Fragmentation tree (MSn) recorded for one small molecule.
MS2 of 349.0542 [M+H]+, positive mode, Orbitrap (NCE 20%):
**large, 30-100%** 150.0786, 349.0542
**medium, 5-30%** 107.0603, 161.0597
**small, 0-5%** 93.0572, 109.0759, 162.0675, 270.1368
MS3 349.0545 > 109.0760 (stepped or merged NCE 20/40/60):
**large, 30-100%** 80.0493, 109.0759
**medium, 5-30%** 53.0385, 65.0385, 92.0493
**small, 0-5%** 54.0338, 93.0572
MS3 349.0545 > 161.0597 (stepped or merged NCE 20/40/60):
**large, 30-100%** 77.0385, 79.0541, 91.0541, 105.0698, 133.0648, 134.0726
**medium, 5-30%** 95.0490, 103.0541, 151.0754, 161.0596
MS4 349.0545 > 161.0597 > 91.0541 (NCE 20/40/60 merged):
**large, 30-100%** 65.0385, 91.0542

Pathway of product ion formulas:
C16H18BrN2O2+ -(C10H9BrO2)-> C6H9N2+
C16H18BrN2O2+ -(C6H9BrN2)-> C10H9O2+ -(C3H2O2)-> C7H7+
Predicted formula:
C16H17BrN2O2
Tentative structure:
Cc1cc(C)c(OCC(=O)NCc2cccnc2)c(Br)c1
